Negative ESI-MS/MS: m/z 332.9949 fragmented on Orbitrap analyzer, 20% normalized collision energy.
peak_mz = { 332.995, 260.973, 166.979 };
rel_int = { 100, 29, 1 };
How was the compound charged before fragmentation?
[M-H]-
Formula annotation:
C11H11ClN2O6S
Assign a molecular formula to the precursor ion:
C11H10ClN2O6S-
Proposed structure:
CN(CCC(=O)O)S(=O)(=O)c1cc2oc(=O)[nH]c2cc1Cl
